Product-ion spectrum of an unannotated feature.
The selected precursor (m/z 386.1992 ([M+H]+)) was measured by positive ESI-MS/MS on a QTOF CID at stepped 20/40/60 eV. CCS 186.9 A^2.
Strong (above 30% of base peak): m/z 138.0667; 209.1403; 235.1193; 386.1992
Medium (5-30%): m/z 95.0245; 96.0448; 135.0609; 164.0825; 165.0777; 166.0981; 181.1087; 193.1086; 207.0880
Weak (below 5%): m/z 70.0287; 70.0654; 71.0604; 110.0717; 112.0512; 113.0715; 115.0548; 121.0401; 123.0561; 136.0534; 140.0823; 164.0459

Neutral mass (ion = [M+H]+): 386.1992 - 1.0073 = 385.1919 Da.
formula_candidates=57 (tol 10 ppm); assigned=C20H24FN5O2; error=+1.4 ppm; rdbe=11
Sub-formulas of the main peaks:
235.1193 C11H15N4O2+, loss of C9H10FN
207.0880 C9H11N4O2+, loss of C11H14FN
138.0667 C6H8N3O+, loss of C14H17FN2O
96.0448 C5H6NO+, loss of C15H19FN4O
95.0245 C4H3N2O+, loss of C16H22FN3O
Solution: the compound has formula C20H24FN5O2 and SMILES CCOc1ccnc(N2CCN(C(=O)NC3CC3c3ccc(F)cc3)CC2)n1.
